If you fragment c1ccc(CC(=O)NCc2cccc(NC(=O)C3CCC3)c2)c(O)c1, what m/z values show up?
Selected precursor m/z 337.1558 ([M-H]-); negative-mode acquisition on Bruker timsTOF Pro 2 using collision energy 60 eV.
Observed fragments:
107.051 100 C7H7O-
133.030 36 C8H5O2-
106.043 14 C7H6O-
77.040 5 C6H5-
175.087 4 C10H11N2O-
146.061 3 C9H8NO-
201.067 2 C11H9N2O2-
Collision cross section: 182.3
